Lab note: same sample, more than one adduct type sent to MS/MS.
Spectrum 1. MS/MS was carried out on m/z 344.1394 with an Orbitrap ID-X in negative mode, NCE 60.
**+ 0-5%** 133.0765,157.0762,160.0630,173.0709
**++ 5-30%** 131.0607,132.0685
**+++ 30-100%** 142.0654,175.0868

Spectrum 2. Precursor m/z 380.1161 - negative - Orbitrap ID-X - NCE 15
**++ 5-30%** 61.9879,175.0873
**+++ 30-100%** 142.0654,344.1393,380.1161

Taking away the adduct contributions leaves 345.1467 from 344.1394 as [M-H]-; 345.1467 from 380.1161 as [M+Cl]-.
{"formula": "C21H19N3O2", "fragments": "from the [M-H]- precursor, 175.0868 C10H11N2O-, 142.0654 C10H8N-, 132.0685 C8H8N2-, 131.0607 C8H7N2-", "smiles": "c1ccc2cccc(NC(=O)Nc3ccc4c(c3)CCN4C(C)=O)c2c1"}
